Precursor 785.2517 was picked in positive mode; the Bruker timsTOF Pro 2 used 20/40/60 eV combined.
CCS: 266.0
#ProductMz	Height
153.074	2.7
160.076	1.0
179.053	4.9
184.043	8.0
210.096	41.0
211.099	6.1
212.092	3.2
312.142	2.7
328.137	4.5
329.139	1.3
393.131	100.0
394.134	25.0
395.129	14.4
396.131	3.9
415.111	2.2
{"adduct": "[2M+H]+", "formula": "C19H24N2O3S2", "fragments": "210.096 C11H16NOS+; 184.043 C8H10NO2S+; 179.053 C10H11OS+", "rdbe": "9", "smiles": "CC(c1ccc(S(N)(=O)=O)cc1)N(C)C(=O)c1cc2c(s1)CCCCC2", "name": "N-methyl-N-[1-(4-sulfamoylphenyl)ethyl]-4H,5H,6H,7H,8H-cyclohepta[b]thiophene-2-carboxamide"}
